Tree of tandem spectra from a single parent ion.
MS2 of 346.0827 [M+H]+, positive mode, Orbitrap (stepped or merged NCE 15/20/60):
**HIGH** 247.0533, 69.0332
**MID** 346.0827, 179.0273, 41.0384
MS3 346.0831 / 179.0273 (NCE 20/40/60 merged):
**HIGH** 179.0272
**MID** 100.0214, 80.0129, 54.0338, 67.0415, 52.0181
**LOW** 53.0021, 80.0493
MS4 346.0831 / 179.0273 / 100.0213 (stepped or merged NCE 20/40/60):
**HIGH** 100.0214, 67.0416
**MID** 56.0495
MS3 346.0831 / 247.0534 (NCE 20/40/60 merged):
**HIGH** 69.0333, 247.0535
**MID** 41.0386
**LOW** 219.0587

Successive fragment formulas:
C14H15F3N3O2S+, minus C6H8F3NO gives C8H7N2OS+
C14H15F3N3O2S+, minus C2H4F3N gives C12H11N2O2S+
- What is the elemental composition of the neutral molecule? C14H14F3N3O2S
- Proposed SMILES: CC(Cn1nc(-c2cccs2)ccc1=O)C(=O)NCC(F)(F)F
